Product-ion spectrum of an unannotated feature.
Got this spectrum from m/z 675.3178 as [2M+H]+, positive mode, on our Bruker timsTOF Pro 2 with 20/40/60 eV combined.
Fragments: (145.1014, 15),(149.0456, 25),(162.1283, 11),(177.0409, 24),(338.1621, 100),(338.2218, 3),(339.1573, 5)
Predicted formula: C18H19N5O2. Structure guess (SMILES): Cc1ccccc1C1CCCN1C(=O)Cn1ncn2nccc2c1=O.
